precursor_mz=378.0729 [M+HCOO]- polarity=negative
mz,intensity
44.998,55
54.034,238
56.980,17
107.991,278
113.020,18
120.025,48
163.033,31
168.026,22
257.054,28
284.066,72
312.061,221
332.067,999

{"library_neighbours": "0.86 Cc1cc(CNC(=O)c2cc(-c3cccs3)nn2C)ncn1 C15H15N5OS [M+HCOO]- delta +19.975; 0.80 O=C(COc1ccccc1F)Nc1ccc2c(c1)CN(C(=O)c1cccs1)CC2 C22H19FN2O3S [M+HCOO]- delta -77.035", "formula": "C16H13F2N3OS", "smiles": "Cn1nc(-c2cccs2)cc1C(=O)NCc1ccc(F)cc1F", "instrument": "Orbitrap ID-X", "collision_energy": "stepped or merged NCE 15/20/60"}
